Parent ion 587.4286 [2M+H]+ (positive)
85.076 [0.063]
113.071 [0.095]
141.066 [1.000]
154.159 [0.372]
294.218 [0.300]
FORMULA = C16H27N3O2
PRECURSOR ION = C32H55N6O4+
FRAGMENTS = 294.218 C16H28N3O2+, 154.159 C10H20N+, 141.066 C6H9N2O2+
SMILES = O=C(CN1CCNCC1=O)N1CCC(C2CCCC2)CC1
INSTRUMENT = Bruker timsTOF Pro 2
COLLISION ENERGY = 40 eV
CCS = 265.4
